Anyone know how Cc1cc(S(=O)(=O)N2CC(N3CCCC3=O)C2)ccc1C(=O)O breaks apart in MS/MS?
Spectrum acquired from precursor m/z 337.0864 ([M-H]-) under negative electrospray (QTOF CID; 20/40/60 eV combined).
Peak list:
92.051 47 C6H6N-
106.067 87 C7H8N-
110.062 109 C6H8NO-
155.017 155 C7H7O2S-
170.028 188 C7H8NO2S-
196.044 52 C9H10NO2S-
293.097 999 C14H17N2O3S-
337.086 290 C15H17N2O5S-
